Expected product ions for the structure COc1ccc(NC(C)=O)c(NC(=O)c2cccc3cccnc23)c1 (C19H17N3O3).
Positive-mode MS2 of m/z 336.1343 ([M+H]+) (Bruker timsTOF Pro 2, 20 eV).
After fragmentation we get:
- +++ [> 30 %]: 156.045, 276.113
- ++ [5–30 %]: 336.135, 318.124, 163.087, 294.124
- + [≤ 5 %]: 174.056
Ion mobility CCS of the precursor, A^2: 179.3
